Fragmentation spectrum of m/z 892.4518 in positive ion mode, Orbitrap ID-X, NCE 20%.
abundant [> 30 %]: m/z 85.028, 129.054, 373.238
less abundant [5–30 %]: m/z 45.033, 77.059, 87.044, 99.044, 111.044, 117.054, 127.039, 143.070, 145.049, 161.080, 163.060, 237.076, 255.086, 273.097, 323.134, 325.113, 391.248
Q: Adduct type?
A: [M+NH4]+
Q: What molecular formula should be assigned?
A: C42H66O19
Q: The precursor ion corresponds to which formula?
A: C42H70NO19+
Q: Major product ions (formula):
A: 391.248 C23H35O5+, 373.238 C23H33O4+, 145.049 C6H9O4+, 129.054 C6H9O3+, 85.028 C4H5O2+
Q: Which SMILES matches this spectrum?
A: C12(O)OC3(COC(=O)C3)C3CCC14CCC1CC(OC5OC(C)C(OC6OC(CO)C(OC7OC(CO)C(O)C(O)C7O)C(O)C6O)C(OC)C5O)CCC1(C)C4CCC32C
